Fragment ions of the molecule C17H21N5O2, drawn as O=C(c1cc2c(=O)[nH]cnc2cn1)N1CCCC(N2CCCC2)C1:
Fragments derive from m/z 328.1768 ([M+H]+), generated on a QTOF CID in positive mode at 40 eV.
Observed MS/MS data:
[146.036] 100 [C7H4N3O+]
[174.031] 76 [C8H4N3O2+]
[257.104] 65 [C13H13N4O2+]
[164.046] 14
[203.057] 12 [C9H7N4O2+]
[192.041] 9
[84.081] 4 [C5H10N+]
